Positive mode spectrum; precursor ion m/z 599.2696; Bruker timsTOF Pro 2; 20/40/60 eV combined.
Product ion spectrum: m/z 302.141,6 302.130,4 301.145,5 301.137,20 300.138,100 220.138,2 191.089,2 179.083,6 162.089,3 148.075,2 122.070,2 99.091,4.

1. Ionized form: [2M+H]+
2. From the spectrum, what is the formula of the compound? C13H21N3O3S
3. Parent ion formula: C26H43N6O6S2+
4. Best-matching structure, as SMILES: Cn1ccc(CN2CCCN(S(C)(=O)=O)CC2)cc1=O
